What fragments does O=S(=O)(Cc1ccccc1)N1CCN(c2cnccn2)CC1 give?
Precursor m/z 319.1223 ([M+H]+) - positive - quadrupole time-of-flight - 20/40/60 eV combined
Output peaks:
above 30% of base peak: 91.055 123.080 255.161 319.123
5-30%: 109.069 122.072 136.088 163.099
CCS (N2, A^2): 170.1
